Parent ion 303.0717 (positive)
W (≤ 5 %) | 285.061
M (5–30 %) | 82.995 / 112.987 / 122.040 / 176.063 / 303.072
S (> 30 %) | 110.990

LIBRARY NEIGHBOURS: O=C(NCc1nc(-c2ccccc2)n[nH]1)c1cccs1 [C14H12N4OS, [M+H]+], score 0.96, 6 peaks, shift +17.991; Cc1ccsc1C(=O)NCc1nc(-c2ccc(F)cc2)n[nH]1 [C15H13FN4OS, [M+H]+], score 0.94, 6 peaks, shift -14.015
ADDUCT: [M+H]+
NEUTRAL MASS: 302.0638
CANDIDATE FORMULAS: C8H10F4N4O4 (+2.0 ppm), C14H11FN4OS (+2.2 ppm), C10H16F2O6S (+2.8 ppm), C10H11FN4O6 (-6.1 ppm); 58 CHNOPSFCl formulas within 10 ppm
FORMULA: C14H11FN4OS
GROUPS: amide; benzene ring; thiophene; aryl fluoride
SMILES: O=C(NCc1nc(-c2ccc(F)cc2)n[nH]1)c1cccs1
INSTRUMENT: Bruker timsTOF Pro 2
COLLISION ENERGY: stepped 20/40/60 eV
CCS: 168.8
